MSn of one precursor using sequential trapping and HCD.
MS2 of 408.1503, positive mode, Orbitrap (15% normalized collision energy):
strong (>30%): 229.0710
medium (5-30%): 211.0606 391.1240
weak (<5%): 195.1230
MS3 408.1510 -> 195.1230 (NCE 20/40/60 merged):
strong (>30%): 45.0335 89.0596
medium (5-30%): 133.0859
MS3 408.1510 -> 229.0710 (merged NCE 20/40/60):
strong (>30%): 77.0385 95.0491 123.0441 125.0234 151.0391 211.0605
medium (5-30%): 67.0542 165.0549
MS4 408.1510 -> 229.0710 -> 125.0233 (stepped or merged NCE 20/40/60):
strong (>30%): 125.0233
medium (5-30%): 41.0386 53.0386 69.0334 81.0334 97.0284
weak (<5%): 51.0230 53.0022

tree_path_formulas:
C16H26NO11+ -(C6H13NO5)-> C10H13O6+ -(C4H8O3)-> C6H5O3+
Q: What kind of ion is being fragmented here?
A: [M+NH4]+
Q: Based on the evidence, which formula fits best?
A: C16H22O11
Q: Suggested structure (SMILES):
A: CC1OC(=O)CC2C(C(=O)O)=COC(OC3OC(CO)C(O)C(O)C3O)C12
Q: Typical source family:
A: Oleaceae
